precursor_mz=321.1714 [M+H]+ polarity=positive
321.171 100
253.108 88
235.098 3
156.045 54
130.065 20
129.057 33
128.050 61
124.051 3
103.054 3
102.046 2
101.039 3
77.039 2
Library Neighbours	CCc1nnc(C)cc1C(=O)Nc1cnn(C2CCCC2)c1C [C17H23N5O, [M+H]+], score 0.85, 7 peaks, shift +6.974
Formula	C19H20N4O
Precursor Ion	C19H21N4O+
Fragments	253.108 C14H13N4O+; 156.045 C10H6NO+; 130.065 C9H8N+; 129.057 C9H7N+; 128.050 C9H6N+
Smiles	c1ncc2ccccc2c1C(=O)Nc1cnn(C2CCCC2)c1C
Instrument	Bruker timsTOF Pro 2
Collision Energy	20/40/60 eV combined
Ccs	185.8
